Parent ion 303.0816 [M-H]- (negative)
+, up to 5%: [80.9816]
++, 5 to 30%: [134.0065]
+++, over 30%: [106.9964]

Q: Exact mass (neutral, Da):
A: 304.0882
Q: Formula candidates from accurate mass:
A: C15H16N2O3S (+2.3 ppm), C9H18F2N2O5S (-5.2 ppm), C7H21ClN6OS2 (-5.9 ppm); 59 CHNOPSFCl formulas within 10 ppm
Q: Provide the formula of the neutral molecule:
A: C15H16N2O3S
Q: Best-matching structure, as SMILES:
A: CC1CN(C(=O)c2cccc3scnc23)CC1(C)C(=O)O
Q: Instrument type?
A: Bruker timsTOF Pro 2
Q: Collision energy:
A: 60 eV
